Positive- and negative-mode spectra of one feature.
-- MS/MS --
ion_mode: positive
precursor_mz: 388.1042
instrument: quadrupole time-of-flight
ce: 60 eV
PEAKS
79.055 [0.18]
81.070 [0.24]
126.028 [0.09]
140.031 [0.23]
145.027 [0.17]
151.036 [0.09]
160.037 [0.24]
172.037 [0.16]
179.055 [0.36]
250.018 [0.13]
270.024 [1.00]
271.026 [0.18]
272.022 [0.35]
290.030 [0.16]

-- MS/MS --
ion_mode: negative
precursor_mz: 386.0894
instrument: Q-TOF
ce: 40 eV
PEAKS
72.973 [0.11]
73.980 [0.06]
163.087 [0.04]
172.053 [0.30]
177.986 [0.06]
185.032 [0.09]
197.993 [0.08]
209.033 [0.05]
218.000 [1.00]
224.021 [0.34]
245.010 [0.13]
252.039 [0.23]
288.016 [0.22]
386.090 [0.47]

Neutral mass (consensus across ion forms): 387.0969 from 388.1042 as [M+H]+; 387.0967 from 386.0894 as [M-H]-
{"formula": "C17H17ClF3N3O2", "fragments": "from the [M-H]- precursor, 288.016 C11H6ClF3N3O-; 252.039 C11H5F3N3O-; 245.010 C10H5ClF3N2-; 209.033 C10H4F3N2-", "smiles": "O=c1c(Cl)c(NC2CCC(O)CC2)cnn1-c1cccc(C(F)(F)F)c1"}
